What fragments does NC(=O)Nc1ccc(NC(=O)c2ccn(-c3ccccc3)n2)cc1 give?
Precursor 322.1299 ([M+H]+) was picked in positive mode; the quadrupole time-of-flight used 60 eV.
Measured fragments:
strong (>30%): 77.040 [C6H5+] 89.038 116.051
medium (5-30%): 171.056 [C10H7N2O+]
Ion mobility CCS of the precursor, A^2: 270.1
